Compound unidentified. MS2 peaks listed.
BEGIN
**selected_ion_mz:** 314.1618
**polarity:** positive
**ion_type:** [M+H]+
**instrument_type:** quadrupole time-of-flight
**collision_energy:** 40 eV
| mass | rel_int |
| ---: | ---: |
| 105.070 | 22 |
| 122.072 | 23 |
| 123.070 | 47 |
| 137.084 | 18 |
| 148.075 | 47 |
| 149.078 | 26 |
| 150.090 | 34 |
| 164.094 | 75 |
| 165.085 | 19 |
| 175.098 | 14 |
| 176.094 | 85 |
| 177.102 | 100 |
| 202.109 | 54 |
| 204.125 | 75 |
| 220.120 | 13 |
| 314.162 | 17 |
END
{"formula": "C16H19N5O2", "smiles": "CCc1cc(NCC(O)COc2ccccc2)n2ncnc2n1"}
